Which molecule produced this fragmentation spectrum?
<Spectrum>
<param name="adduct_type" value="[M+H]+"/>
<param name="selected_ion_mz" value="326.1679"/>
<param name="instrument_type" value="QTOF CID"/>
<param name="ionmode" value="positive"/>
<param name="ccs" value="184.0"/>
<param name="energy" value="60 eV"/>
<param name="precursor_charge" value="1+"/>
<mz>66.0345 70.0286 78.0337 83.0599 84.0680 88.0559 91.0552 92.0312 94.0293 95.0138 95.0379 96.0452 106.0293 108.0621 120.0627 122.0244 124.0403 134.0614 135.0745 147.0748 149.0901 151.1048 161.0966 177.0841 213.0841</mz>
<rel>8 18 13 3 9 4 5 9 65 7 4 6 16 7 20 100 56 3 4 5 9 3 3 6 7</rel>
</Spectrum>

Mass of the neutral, [M+H]+ basis: 326.1679 - 1.0073 = 325.1606 Da
30 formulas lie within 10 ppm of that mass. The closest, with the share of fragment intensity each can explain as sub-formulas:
C17H25FNO2P -0.2 ppm, 86%
C16H21F2N3O2 +1.4 ppm, 98%
C11H19N9O3 -1.4 ppm, 95%
C11H22ClF2N7 +4.0 ppm, 91%
Unlike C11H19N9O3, C16H21F2N3O2 can explain m/z 108.0621, namely as C4H8F2N+.
The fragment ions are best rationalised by C16H21F2N3O2 (delta +1.4 ppm, RDBE 7).
What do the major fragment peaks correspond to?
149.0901 C6H11F2N2+, loss of C10H11NO2
124.0403 C6H6NO2+, loss of C10H16F2N2
122.0244 C6H4NO2+, loss of C10H18F2N2
120.0627 C5H8F2N+, loss of C11H14N2O2
94.0293 C5H4NO+, loss of C11H18F2N2O
92.0312 C3H4F2N+, loss of C13H18N2O2
84.0680 C4H8N2+, loss of C12H14F2NO2
78.0337 C5H4N+, loss of C11H18F2N2O2
70.0286 C3H4NO+, loss of C13H18F2N2O
For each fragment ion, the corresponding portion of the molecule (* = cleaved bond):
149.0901 *N1CCN(CC(F)F)CC1
124.0403 *Oc1ccc(C(*)=O)cn1
122.0244 *Oc1ccc(C(*)=O)cn1
94.0293 *Oc1ccc(*)cn1
This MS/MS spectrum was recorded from O=C(c1ccc(OCC2CC2)nc1)N1CCN(CC(F)F)CC1, which has the formula C16H21F2N3O2.
